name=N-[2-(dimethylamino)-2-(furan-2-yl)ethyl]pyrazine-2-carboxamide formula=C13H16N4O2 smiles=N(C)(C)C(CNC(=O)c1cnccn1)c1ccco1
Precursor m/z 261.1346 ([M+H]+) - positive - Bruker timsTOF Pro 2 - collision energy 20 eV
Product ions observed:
Tall: m/z 198.067 [C11H8N3O+] 216.077 [C11H10N3O2+]
Medium: m/z 81.034 [C5H5O+] 107.024 [C5H3N2O+] 188.083 [C10H10N3O+]
Short: m/z 79.029 [C4H3N2+]
